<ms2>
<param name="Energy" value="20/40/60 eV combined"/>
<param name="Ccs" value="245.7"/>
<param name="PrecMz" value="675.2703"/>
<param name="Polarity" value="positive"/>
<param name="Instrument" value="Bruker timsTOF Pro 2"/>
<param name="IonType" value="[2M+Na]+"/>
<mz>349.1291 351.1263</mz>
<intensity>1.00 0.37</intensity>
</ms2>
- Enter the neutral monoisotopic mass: 326.1397
- From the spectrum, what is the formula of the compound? C16H23ClN2O3
- Calc. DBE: 6
